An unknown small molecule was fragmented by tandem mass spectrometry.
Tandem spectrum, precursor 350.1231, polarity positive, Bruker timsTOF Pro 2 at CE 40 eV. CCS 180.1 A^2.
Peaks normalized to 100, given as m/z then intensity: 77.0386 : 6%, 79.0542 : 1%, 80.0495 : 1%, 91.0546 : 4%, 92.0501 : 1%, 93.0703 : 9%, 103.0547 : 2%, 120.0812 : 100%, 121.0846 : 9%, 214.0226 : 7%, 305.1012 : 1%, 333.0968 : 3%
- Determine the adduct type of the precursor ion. [M+H]+
- What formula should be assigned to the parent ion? C16H15F3N5O+
- Assigned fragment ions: 214.0226 C8H3F3N3O+, 120.0812 C8H10N+, 91.0546 C7H7+, 77.0386 C6H5+
- Mass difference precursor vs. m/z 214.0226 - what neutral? C8H12N2
- Proposed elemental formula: C16H14F3N5O
- Sum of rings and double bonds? 11
- Which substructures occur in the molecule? amide; pyridine; pyrazole; pyrimidine; trifluoromethyl
- Structure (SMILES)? Cc1cnc(CNC(=O)c2cc3nccc(C(F)(F)F)n3n2)c(C)c1
